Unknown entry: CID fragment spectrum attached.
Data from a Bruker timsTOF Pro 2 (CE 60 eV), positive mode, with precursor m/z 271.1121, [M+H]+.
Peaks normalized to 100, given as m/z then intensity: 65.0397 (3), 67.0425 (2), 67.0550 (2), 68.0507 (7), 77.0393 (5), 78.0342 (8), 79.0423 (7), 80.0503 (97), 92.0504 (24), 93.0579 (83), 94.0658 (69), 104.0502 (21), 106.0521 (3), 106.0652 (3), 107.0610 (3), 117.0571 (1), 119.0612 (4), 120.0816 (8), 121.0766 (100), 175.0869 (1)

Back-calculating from [M+H]+, 271.1121 - 1.0073 yields a neutral mass of 270.1048 Da.
We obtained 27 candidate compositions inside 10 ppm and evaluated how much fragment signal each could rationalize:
C12H16ClFN4 +0.3 ppm, 100%
C10H12F2N6O +2.8 ppm, 100%
C12H18N2O3S +3.7 ppm, 100%
C10H15FN6S -5.4 ppm, 100%
C13H11FN6 +7.0 ppm, 100%
C12H18N2O3S or C13H11FN6? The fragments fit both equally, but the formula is C12H18N2O3S (+3.7 ppm, RDBE 5).
Fragment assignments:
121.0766 C7H9N2+, loss of C5H10O3S
104.0502 C7H6N+, loss of C5H13NO3S
94.0658 C6H8N+, loss of C6H11NO3S
93.0579 C6H7N+, loss of C6H12NO3S
92.0504 C6H6N+, loss of C6H13NO3S
80.0503 C5H6N+, loss of C7H13NO3S
79.0423 C5H5N+, loss of C7H14NO3S
78.0342 C5H4N+, loss of C7H15NO3S
68.0507 C4H6N+, loss of C8H13NO3S
The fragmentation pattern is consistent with CN(Cc1cccnc1)C(=O)C(C)(C)S(C)(=O)=O, formula C12H18N2O3S.
